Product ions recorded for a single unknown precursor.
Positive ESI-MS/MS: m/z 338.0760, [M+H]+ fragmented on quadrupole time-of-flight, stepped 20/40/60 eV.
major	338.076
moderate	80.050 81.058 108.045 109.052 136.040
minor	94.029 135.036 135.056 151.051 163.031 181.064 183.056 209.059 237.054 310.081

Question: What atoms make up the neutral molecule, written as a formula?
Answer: C15H10F3N3O3
Question: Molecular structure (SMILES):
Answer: Cn1c(-c2nc(-c3ccccc3OC(F)(F)F)no2)cccc1=O
